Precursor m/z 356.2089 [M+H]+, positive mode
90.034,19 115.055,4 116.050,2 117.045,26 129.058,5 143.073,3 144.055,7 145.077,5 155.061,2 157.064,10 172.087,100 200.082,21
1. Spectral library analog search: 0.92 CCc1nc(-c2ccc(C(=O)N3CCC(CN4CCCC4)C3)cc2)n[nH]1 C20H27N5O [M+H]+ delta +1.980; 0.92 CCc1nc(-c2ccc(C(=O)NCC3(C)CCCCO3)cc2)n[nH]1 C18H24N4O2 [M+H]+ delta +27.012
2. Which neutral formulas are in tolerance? C19H25N5O2 (+2.2 ppm), C18H30ClN3O2 (-2.9 ppm), C14H23F2N9 (-8.0 ppm), C13H30ClN5O4 (+8.4 ppm); 33 CHNOPSFCl formulas within 10 ppm
3. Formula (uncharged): C19H25N5O2
4. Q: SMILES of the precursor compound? n1c(-c2ccc(C(=O)N3CCN(C(=O)C(C)C)CC3)cc2)n[nH]c1CC
5. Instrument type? Bruker timsTOF Pro 2
6. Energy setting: 60 eV
7. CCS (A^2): 199.5
